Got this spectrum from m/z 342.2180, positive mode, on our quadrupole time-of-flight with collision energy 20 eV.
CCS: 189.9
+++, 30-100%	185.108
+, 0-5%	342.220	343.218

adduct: [M+H]+
neutral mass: 341.2103
formula: C20H27N3O2
precursor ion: C20H28N3O2+
fragments: 185.108 C12H13N2+
rdbe: 9
smiles: c1(C)cc(C)nn1-c1ccc(CN2C(C)CCC(C(=O)O)C2C)cc1
